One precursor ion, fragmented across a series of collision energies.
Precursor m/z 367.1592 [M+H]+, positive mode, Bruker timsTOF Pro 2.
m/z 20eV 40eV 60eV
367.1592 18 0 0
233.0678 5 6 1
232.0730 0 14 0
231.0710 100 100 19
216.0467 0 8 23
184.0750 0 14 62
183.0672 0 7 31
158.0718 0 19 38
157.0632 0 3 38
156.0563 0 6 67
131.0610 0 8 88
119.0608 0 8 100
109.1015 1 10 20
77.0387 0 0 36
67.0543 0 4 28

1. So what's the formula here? C20H22N4OS
2. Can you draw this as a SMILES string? CSc1nn(-c2ccccc2)c(NC(=O)CC2CC3CCC2C3)c1C#N
3. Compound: 2-{bicyclo[2.2.1]heptan-2-yl}-N-[4-cyano-3-(methylsulfanyl)-1-phenyl-1H-pyrazol-5-yl]acetamide
